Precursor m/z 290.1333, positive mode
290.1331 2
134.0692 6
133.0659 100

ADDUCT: [M+H]+
CANDIDATE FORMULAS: C12H17F6N (-1.7 ppm), C15H19N3OS (+3.9 ppm), C9H21F2N3O3S (-4.0 ppm), C12H17F2N3O3 (+7.7 ppm); 27 CHNOPSFCl formulas within 10 ppm
FORMULA: C15H19N3OS
FRAGMENTS: 133.0659 C9H9O+
SMILES: CCCCc1nnc(NCc2ccc3c(c2)CCO3)s1
NAME: 5-butyl-N-[(2,3-dihydro-1-benzofuran-5-yl)methyl]-1,3,4-thiadiazol-2-amine
INSTRUMENT: Bruker timsTOF Pro 2
COLLISION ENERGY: 20 eV
CCS: 172.1
